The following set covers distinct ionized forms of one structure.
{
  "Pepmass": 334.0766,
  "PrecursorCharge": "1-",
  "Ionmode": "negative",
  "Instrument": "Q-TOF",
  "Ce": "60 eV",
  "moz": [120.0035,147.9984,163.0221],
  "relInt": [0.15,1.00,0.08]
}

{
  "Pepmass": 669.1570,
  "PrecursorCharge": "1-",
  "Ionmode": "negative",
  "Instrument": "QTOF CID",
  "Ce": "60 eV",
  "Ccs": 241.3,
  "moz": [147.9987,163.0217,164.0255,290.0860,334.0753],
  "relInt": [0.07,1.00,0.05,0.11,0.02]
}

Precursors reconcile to 335.0839 from 334.0766 as [M-H]-, 335.0821 from 669.1570 as [2M-H]-.
1. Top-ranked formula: C16H17NO5S
2. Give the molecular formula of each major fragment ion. from the [2M-H]- precursor, 290.0860 C15H16NO3S-, 163.0217 C9H7OS-, 147.9987 C8H4OS-
3. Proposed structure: COc1ccc2cc(C(=O)N3CCOCC3CC(=O)O)sc2c1
